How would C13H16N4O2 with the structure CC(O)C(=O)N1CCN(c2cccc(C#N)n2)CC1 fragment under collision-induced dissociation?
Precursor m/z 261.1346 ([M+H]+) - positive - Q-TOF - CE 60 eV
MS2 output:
103.0294  100.0 C6H3N2+ / 146.0713  24.9 C8H8N3+ / 119.0612  22.7 C7H7N2+ / 120.0561  19.2 C6H6N3+ / 76.0185  12.4 C5H2N+ / 92.0499  8.0 C6H6N+ / 93.0446  7.9 C5H5N2+ / 144.0555  7.8 C8H6N3+
